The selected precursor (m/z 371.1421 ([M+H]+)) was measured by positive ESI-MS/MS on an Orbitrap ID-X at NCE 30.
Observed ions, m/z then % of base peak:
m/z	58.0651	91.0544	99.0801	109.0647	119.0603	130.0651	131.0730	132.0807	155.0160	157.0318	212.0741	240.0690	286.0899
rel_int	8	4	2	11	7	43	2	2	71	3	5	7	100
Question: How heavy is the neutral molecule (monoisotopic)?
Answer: 370.1351
Question: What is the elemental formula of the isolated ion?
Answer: C20H23N2O3S+
Question: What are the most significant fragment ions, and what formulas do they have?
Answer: 286.0899 C16H16NO2S+; 155.0160 C7H7O2S+; 130.0651 C9H8N+
Question: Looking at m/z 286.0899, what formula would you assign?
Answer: C16H16NO2S+
Question: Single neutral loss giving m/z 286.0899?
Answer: C4H7NO
Question: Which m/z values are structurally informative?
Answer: 91.0544 = benzyl/tropylium
Question: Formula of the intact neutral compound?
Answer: C20H22N2O3S
Question: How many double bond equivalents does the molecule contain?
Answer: 11
Question: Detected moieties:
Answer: amide, sulfonamide, benzene ring
Question: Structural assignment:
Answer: Cc1ccc(S(=O)(=O)N2Cc3ccccc3CC2C(=O)N2CCC2)cc1
